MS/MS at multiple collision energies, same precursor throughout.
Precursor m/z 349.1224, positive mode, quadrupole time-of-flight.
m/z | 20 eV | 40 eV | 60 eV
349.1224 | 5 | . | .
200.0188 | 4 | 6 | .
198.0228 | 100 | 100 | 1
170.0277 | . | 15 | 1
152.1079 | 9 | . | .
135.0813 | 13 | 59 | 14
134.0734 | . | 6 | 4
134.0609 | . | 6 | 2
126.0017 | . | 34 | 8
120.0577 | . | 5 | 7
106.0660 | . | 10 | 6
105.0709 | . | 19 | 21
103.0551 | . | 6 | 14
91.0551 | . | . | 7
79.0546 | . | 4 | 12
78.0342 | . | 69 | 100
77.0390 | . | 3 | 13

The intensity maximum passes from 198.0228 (C8H8NO3S+) at low energy to 78.0342 (C5H4N+) at high energy.
Question: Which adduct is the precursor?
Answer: [M+H]+
Question: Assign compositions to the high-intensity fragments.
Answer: 198.0228 C8H8NO3S+, 170.0277 C7H8NO2S+, 135.0813 C9H11O+, 126.0017 C5H4NOS+, 106.0660 C7H8N+, 105.0709 C8H9+, 103.0551 C8H7+, 79.0546 C6H7+
Question: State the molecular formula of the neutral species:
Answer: C17H20N2O4S
Question: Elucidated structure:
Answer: c1(OC)ccc(CCNC(=O)C(C)S(=O)(=O)c2ccccn2)cc1
Question: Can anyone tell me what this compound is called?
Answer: N-[2-(4-methoxyphenyl)ethyl]-2-(pyridine-2-sulfonyl)propanamide
